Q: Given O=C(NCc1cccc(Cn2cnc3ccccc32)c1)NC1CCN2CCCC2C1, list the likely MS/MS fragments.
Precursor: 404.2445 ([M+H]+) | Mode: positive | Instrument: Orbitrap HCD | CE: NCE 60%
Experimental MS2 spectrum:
strong (>30%): 124.1119 [C8H14N+] 122.0963 [C8H12N+]
medium (5-30%): 167.1180 [C9H15N2O+] 165.1024 [C9H13N2O+] 146.0600 [C9H8NO+] 141.1386 [C8H17N2+] 120.0806 [C8H10N+] 105.0697 [C8H9+] 96.0805 [C6H10N+] 82.0649 [C5H8N+] 80.0492 [C5H6N+] 70.0649 [C4H8N+] 55.0540 [C4H7+]
weak (<5%): 94.0649 [C6H8N+] 68.0492 [C4H6N+]
